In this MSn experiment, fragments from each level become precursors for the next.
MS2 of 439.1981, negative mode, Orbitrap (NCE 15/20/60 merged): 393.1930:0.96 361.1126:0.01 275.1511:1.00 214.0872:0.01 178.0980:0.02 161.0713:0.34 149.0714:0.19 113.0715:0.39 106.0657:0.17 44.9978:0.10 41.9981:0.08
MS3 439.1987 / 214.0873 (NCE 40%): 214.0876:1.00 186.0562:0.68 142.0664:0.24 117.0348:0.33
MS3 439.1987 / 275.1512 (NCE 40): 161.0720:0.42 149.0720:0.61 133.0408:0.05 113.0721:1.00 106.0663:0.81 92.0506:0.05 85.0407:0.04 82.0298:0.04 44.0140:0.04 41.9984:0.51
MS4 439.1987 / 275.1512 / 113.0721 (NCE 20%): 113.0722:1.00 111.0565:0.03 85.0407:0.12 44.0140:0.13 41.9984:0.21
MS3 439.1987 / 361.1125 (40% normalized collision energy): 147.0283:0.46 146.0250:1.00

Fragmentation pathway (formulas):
C23H27N4O5-, minus C10H15N3O3 gives C13H12NO2-
C23H27N4O5-, minus C9H8O3 gives C14H19N4O2-, minus C9H10N2O gives C5H9N2O-
Q: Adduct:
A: [M+HCOO]-
Q: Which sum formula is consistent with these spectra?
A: C22H26N4O3
Q: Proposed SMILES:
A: O=C(CCNC(=O)C1CCCN1C(=O)Cc1ccccc1)NCc1cccnc1
